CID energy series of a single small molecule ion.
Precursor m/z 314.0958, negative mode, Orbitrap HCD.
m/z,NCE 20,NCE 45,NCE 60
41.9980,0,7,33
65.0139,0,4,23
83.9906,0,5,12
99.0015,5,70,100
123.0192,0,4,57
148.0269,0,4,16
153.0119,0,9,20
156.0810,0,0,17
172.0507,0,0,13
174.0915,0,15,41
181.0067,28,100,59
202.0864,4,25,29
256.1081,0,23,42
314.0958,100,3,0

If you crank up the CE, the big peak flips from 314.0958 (C16H16N3O2S-) to 99.0015 (C3H3N2S-).
ADDUCT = [M-H]-
FRAGMENTS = 202.0864 C12H12NO2-, 181.0067 C7H5N2O2S-, 174.0915 C11H12NO-, 153.0119 C6H5N2OS-, 123.0192 C5H3N2O2-, 99.0015 C3H3N2S-, 83.9906 C3H2NS-, 41.9980 CNO-
FORMULA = C16H17N3O2S
SMILES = Cc1ccc(N2CC(C(=O)Nc3nccs3)CC2=O)c(C)c1
